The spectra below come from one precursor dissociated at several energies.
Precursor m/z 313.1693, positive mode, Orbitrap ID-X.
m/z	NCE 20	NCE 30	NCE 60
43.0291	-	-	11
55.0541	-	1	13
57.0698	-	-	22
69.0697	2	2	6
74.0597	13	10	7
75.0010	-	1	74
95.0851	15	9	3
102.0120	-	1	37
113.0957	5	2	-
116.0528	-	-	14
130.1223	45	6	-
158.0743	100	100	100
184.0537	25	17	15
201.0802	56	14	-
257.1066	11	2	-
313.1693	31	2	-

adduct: [M+H]+
fragments: 257.1066 C10H17N4O2S+, 201.0802 C7H13N4OS+, 184.0537 C7H10N3OS+, 158.0743 C6H12N3S+, 130.1223 C7H16NO+, 102.0120 C2H4N3S+, 95.0851 C7H11+, 74.0597 C3H8NO+
formula: C14H24N4O2S
smiles: CC1(C)CC(NC(=O)Nc2nnc(C(C)(C)C)s2)CCO1
